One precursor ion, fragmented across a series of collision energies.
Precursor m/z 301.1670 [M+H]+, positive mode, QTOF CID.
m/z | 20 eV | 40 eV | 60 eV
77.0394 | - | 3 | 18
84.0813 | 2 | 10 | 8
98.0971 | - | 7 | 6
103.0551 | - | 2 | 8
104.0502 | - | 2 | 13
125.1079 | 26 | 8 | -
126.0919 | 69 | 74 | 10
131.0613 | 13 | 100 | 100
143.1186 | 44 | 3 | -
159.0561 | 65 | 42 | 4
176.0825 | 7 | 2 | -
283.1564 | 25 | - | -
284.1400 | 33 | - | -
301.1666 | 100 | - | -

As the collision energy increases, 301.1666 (C16H21N4O2+) gives way to 131.0613 (C8H7N2+) as the dominant ion.
Q: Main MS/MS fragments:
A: 284.1400 C16H18N3O2+, 283.1564 C16H19N4O+, 159.0561 C9H7N2O+, 143.1186 C7H15N2O+, 131.0613 C8H7N2+, 126.0919 C7H12NO+, 125.1079 C7H13N2+, 77.0394 C6H5+
Q: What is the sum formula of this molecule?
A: C16H20N4O2
Q: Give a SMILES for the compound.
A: C1(=O)CCC(NC(=O)Cc2ccc3cn[nH]c3c2)C(C)(C)N1
